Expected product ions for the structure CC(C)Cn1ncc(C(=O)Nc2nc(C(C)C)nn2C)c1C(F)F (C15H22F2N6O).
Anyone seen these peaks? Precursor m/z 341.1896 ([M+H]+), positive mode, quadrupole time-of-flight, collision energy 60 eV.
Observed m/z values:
69.0130:5 98.0035:8 105.0323:2 122.0351:9 125.0148:22[C5H2FN2O+] 133.0273:5 134.0346:3[C6H4N3O+] 145.0211:100[C5H3F2N2O+] 187.0618:11 201.0777:8 202.0841:4 203.0924:3 229.0835:5[C10H9N6O+] 245.1147:3[C11H13N6O+]
Collision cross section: 180.8
